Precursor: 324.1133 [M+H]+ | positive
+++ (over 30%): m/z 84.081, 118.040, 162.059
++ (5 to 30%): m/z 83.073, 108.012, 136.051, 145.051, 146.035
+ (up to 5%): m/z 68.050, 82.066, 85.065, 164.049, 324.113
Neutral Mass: 323.1052
Formula: C13H17N5O3S
Fragments: 162.059 C6H12NO2S+; 146.035 C7H4N3O+; 145.051 C7H5N4+; 118.040 C6H4N3+; 108.012 C2H6NO2S+; 84.081 C5H10N+; 83.073 C5H9N+; 82.066 C5H8N+
Diagnostic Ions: 84.081 = tetrahydropyridinium (piperidine type)
Smiles: C1CCC(NC(=O)c2ccc3nc[nH]c3n2)CN1S(C)(=O)=O
Instrument: Bruker timsTOF Pro 2
Collision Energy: 40 eV
Ccs: 173.6
